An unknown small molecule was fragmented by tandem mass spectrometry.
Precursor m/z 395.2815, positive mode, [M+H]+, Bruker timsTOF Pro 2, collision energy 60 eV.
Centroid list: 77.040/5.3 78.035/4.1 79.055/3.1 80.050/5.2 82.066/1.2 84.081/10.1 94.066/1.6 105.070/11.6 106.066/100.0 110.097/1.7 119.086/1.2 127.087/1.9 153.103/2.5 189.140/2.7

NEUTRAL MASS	394.2733
FRAGMENTS	106.066 C7H8N+, 84.081 C5H10N+, 77.040 C6H5+
FORMULA	C24H34N4O
RDBE	10
GROUPS	tertiary amine; urea; benzene ring; pyridine; piperidine
SMILES	Cc1cccc(C(C)(C)CNC(=O)NC2CCN(C(C)c3ccncc3)CC2)c1
NAME	1-[2-methyl-2-(3-methylphenyl)propyl]-3-{1-[1-(pyridin-4-yl)ethyl]piperidin-4-yl}urea
